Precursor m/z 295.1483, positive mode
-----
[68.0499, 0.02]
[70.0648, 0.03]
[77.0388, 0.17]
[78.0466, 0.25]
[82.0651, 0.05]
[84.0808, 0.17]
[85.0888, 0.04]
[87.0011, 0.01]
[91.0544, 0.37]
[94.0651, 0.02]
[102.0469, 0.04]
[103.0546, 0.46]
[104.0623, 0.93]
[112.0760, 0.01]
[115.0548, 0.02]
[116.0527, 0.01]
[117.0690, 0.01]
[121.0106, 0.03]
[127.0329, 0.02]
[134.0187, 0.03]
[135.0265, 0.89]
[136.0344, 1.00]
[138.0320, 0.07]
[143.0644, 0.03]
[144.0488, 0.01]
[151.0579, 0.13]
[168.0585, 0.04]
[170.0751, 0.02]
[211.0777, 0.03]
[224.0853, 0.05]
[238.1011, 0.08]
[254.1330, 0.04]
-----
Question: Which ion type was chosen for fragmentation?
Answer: [M+H]+
Question: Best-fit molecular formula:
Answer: C15H22N2O2S
Question: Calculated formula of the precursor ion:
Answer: C15H23N2O2S+
Question: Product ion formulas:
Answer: 136.0344 C8H8S+; 135.0265 C8H7S+; 104.0623 C8H8+; 103.0546 C8H7+; 91.0544 C7H7+
Question: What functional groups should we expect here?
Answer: alcohol, urea, thioether, benzene ring, pyrrolidine
Question: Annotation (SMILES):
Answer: CSc1ccc(C(C)NC(=O)N2CCC(C)(O)C2)cc1
Question: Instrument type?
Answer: Bruker timsTOF Pro 2
Question: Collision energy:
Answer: 60 eV
Question: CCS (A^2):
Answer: 174.7
